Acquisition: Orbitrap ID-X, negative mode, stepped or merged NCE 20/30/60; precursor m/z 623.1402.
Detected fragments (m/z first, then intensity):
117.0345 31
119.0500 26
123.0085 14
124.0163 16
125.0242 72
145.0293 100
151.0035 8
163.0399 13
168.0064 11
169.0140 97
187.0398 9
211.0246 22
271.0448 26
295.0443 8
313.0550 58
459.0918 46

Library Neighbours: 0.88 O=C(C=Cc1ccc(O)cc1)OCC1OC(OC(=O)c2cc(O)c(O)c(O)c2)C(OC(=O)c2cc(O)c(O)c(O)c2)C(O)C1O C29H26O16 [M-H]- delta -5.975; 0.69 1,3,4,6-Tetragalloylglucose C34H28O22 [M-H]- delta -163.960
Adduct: [M-H]-
Formula: C31H28O14
Diagnostic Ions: 169.0140 = gallate; 163.0399 = coumarate
Class: Tannins
Groups: ester; phenol; alcohol; glycoside; benzene ring
Smiles: O=C(C=Cc1ccc(O)cc1)OCC1OC(OC(=O)c2cc(O)c(O)c(O)c2)C(OC(=O)C=Cc2ccc(O)cc2)C(O)C1O
